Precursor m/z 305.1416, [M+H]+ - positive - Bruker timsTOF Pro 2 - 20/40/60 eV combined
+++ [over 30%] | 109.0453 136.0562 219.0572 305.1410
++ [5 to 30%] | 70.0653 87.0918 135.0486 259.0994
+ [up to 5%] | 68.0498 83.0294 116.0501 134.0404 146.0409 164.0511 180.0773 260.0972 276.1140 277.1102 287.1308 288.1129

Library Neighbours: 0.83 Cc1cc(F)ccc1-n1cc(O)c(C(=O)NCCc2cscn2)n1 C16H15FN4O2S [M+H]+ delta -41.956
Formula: C15H17FN4O2
Fragments: 259.0994 C13H12FN4O+, 219.0572 C11H8FN2O2+, 109.0453 C7H6F+, 87.0918 C4H11N2+, 70.0653 C4H8N+
Smiles: Cc1cc(F)ccc1-n1cc(O)c(C(=O)N2CCC(N)C2)n1
